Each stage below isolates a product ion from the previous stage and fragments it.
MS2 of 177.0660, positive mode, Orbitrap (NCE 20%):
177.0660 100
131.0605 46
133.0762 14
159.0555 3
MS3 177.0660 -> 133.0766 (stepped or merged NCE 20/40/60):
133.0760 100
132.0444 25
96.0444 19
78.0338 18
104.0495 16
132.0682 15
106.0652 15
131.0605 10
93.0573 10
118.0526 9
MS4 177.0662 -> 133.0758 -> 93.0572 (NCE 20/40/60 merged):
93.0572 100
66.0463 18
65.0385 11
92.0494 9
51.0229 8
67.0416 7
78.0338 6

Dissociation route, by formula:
C9H9N2O2+ -(CO2)-> C8H9N2+ -(C2H2N)-> C6H7N+
ADDUCT	[M+H]+
FORMULA	C9H8N2O2
SMILES	O=C(O)Cc1cnn2ccccc12
